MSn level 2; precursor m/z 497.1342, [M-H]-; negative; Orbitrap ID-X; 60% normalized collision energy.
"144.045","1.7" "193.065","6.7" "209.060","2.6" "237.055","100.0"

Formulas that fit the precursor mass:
C19H32FN2O6PS2 (-1.7 ppm), C28H22N2O7 (-2.5 ppm), C28H28ClFO3S (-3.4 ppm), C22H27ClF4O6 (-3.5 ppm), C14H27F4N6O5PS (-4.5 ppm); 221 CHNOPSFCl formulas within 5 ppm
Assigned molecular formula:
C28H22N2O7
Moieties:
carboxylic acid; amide; phenol; benzene ring; indole
Suggested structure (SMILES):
O=C(COc1ccc2c(-c3ccccc3)cc(=O)oc2c1)NC(Cc1c[nH]c2ccc(O)cc12)C(=O)O
Substance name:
EiM07-29406
